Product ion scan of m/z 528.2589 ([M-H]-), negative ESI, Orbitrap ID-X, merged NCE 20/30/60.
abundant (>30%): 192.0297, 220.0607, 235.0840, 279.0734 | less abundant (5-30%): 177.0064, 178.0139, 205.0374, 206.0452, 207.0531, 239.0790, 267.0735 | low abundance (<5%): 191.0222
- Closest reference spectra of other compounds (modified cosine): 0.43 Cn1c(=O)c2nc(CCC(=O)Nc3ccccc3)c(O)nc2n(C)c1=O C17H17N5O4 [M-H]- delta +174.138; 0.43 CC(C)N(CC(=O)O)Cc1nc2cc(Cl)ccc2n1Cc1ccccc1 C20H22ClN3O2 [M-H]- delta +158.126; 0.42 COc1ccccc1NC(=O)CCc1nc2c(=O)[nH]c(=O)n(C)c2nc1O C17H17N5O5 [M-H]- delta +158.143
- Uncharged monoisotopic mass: 529.2676
- Write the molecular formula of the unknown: C29H39NO8
- Proposed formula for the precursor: C29H38NO8-
- Formula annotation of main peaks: 279.0734 C13H13NO6-; 220.0607 C11H10NO4-; 206.0452 C10H8NO4-; 205.0374 C10H7NO4-; 192.0297 C9H6NO4-
- Class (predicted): Amino acids, peptides, and analogues
- Which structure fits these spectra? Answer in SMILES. COc1cc2c(c(O)c1OCC=C(C)CCC=C(C)CCC=C(C)C)CN(C(CCC(=O)O)C(=O)O)C2=O
